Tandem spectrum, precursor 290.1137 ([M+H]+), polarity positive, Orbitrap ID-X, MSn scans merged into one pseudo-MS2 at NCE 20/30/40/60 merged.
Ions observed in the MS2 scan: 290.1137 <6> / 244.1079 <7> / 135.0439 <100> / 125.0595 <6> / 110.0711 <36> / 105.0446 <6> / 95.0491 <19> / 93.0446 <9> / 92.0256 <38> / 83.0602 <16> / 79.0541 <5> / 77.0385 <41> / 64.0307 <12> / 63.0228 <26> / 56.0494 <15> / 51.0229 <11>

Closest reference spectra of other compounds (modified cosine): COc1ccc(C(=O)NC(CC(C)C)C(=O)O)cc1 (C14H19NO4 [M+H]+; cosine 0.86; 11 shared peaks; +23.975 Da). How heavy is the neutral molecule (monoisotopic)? 289.1063. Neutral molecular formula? C14H15N3O4. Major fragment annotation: 135.0439 C8H7O2+, 110.0711 C5H8N3+, 92.0256 C6H4O+, 77.0385 C6H5+, 63.0228 C5H3+. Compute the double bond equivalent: 9. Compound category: Organic acids and derivatives > Carboxylic acids and derivatives > Amino acids, peptides, and analogues. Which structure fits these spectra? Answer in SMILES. COc1ccc(C(=O)NC(Cc2cnc[nH]2)C(=O)O)cc1.
